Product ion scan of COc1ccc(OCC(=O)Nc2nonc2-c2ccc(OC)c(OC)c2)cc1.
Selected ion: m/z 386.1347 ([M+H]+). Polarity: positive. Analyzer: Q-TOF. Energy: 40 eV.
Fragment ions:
165.0551 95 C9H9O3+
163.0756 100
163.0632 65 C9H9NO2+
137.0599 33 C8H9O2+
124.0518 24
123.0443 36 C7H7O2+
109.0650 36 C7H9O+
107.0494 30 C7H7O+
